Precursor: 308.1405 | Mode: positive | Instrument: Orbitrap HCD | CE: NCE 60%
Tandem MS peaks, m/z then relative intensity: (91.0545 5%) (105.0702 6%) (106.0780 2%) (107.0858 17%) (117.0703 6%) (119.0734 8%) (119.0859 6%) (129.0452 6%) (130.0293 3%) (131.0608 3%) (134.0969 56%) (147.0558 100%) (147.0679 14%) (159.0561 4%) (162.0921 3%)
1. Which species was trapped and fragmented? [M+H]+
2. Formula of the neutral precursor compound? C18H17N3O2
3. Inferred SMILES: Cc1cc(C)cc(NC(=O)Cn2cnc3ccccc3c2=O)c1
